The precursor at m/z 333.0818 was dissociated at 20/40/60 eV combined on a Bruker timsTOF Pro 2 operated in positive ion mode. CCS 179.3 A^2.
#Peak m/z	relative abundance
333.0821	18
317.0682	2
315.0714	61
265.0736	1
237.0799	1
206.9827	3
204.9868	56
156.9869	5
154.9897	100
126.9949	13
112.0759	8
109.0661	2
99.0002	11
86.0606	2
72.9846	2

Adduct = [M+H]+
Formula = C14H15ClF2N2O3
Smiles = C(F)(F)Oc1ccc(C(=O)NCC2CCCC(=O)N2)cc1Cl
